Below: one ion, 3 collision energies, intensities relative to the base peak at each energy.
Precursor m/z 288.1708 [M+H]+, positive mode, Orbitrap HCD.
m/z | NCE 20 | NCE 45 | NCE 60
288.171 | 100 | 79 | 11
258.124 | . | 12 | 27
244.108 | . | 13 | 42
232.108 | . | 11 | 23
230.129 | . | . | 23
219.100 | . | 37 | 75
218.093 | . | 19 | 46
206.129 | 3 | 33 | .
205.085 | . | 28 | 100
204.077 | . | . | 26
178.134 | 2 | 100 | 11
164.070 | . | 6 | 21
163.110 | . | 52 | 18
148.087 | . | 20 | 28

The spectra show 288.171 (C16H22N3O2+) as the strongest signal at low energy, with 205.085 (C10H11N3O2+) taking its place at high energy.
1. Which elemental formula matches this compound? C16H21N3O2
2. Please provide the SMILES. COc1ccc(-c2nnc3n2CCCCCC3)c(OC)c1
